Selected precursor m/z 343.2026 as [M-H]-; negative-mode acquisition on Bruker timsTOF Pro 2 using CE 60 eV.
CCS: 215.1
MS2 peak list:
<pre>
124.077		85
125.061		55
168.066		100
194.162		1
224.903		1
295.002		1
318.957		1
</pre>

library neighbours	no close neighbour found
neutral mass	344.2100
candidate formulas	C20H28N2O3 (-0.3 ppm), C12H29FN4O6 (+8.0 ppm), C16H32N4S2 (+8.8 ppm); 25 CHNOPSFCl formulas within 10 ppm
formula	C20H28N2O3
smiles	C1CC(NC(=O)N2CCC(c3ccc(CC)cc3)C2)CCC1C(=O)O
